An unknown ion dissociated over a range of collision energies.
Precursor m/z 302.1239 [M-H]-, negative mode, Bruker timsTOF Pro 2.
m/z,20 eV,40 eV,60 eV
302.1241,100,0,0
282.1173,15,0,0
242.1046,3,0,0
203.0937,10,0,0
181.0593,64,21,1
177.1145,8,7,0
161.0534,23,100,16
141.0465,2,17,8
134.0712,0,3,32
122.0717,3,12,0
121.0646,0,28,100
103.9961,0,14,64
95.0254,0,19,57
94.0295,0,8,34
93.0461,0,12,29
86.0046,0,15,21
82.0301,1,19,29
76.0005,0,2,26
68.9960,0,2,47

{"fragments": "282.1173 C12H14F2N5O-; 203.0937 C10H11N4O-; 181.0593 C6H8F3N2O-; 161.0534 C6H7F2N2O-; 141.0465 C6H6FN2O-; 134.0712 C7H8N3-; 122.0717 C6H8N3-; 103.9961 C3F2NO-", "formula": "C12H16F3N5O", "smiles": "O=C(CN1CCn2c(nnc2C2CC2)C1)NCC(F)(F)F"}
